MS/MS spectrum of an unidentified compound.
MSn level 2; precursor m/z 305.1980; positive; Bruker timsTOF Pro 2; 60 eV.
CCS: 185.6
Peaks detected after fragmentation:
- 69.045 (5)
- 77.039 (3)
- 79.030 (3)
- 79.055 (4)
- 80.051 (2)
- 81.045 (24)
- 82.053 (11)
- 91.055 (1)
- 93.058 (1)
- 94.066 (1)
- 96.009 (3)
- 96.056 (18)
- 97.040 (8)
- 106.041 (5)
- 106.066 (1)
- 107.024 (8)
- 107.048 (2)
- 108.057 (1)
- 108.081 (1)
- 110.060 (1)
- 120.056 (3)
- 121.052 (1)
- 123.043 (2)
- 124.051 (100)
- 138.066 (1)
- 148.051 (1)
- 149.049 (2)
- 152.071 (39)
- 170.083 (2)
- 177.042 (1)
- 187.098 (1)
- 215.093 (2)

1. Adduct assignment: [M+H]+
2. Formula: C16H24N4O2
3. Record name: N-[1-(butan-2-yl)-5-methyl-1H-pyrazol-4-yl]-5-tert-butyl-1,2-oxazole-3-carboxamide
4. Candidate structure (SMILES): O=C(Nc1cnn(C(C)CC)c1C)c1cc(C(C)(C)C)on1
